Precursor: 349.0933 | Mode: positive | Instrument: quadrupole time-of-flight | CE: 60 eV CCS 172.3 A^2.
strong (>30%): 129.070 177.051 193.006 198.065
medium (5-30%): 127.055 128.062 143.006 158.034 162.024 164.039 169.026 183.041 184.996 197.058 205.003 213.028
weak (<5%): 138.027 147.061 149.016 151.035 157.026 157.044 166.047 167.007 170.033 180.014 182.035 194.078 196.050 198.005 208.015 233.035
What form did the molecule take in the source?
[M+H]+
Empirical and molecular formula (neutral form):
C15H16ClF3N2O2
Candidate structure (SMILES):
CC(=O)NCC(=O)NCC1(c2cc(C(F)(F)F)ccc2Cl)CC1
Assigned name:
N-({1-[2-chloro-5-(trifluoromethyl)phenyl]cyclopropyl}methyl)-2-acetamidoacetamide
